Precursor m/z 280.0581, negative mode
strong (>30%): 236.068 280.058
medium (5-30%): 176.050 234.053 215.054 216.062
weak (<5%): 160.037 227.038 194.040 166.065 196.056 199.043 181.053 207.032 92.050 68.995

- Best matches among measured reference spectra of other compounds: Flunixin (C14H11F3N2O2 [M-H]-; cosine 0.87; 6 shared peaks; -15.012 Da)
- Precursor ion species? [M-H]-
- neutral_monoisotopic_mass: 281.0664
- What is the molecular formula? C14H10F3NO2
- Any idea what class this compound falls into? Benzene and substituted derivatives / Benzoic acids and derivatives
- Present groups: carboxylic acid; aniline nitrogen; benzene ring; trifluoromethyl
- SMILES: O=C(O)c1ccccc1Nc1cccc(C(F)(F)F)c1
- Record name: flufenamic acid
- Which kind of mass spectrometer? Orbitrap ID-X
- Energy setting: stepped or merged NCE 20/30/60
